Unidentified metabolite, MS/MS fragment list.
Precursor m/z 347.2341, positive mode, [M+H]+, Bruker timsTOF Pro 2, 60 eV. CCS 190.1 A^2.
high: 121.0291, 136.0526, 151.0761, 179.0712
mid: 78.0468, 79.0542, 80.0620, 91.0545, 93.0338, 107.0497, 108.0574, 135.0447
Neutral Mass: 346.2256
Precursor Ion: C20H31N2O3+
Fragments: 179.0712 C10H11O3+, 151.0761 C9H11O2+, 136.0526 C8H8O2+
Diagnostic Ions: 135.0447 = methylenedioxybenzyl or methoxybenzoyl
Formula: C20H30N2O3
Rdbe: 7
Groups: amide, methoxy, tertiary amine, benzene ring, piperidine
Smiles: C1CCC(N2CCC(NC(=O)c3cc(OC)c(OC)cc3C)CC2)C1
